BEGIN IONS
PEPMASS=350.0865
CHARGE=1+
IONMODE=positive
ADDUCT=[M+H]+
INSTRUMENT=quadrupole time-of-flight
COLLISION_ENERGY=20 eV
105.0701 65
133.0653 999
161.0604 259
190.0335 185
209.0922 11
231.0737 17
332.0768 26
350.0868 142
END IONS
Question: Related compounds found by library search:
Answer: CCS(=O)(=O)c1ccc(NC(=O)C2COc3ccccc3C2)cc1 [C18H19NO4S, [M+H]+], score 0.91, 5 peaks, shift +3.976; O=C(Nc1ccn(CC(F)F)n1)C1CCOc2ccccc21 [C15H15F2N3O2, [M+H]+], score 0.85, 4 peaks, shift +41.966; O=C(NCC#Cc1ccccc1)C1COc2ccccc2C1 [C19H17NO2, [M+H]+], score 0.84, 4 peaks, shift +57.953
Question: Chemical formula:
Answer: C17H16FNO4S
Question: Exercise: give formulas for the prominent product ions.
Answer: 190.0335 C7H9FNO2S+; 133.0653 C9H9O+; 105.0701 C8H9+
Question: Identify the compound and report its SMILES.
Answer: CS(=O)(=O)c1ccc(NC(=O)C2COc3ccccc3C2)cc1F
